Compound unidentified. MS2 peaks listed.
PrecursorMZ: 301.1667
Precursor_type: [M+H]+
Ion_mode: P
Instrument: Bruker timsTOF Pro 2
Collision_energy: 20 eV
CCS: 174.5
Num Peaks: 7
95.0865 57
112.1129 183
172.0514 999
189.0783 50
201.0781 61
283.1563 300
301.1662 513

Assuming [M+H]+, subtracting the adduct gives 301.1667 - 1.0073 = 300.1594 Da for the neutral.
Got 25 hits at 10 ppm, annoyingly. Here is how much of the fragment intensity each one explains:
C16H20N4O2 +2.7 ppm, 100%
C14H25N2O3P -2.9 ppm, 100%
C15H25ClN2O2 -3.4 ppm, 100%
C8H24N6O4S +4.8 ppm, 97%
Parsimony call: C16H20N4O2 (+2.7 ppm, RDBE 9) beats C14H25N2O3P, which covers the fragments equally but needs more heteroatom kinds.
Sub-formulas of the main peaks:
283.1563 C16H19N4O+, loss of water (H2O)
201.0781 C10H9N4O+, loss of C6H12O
189.0783 C9H9N4O+, loss of C7H12O
172.0514 C9H6N3O+, loss of C7H15NO
112.1129 C7H14N+, loss of C9H7N3O2
95.0865 C7H11+, loss of C9H10N4O2
Give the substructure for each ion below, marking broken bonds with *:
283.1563 *CC1(CC)CCCN1C(=O)c1cnn(-c2cccnc2)c1
201.0781 *CN(*)C(=O)c1cnn(-c2cccnc2)c1
189.0783 *N(*)C(=O)c1cnn(-c2cccnc2)c1
172.0514 *C(=O)c1cnn(-c2cccnc2)c1
Final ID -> c1ccncc1-n1cc(C(=O)N2CCCC2(CC)CO)cn1 | C16H20N4O2
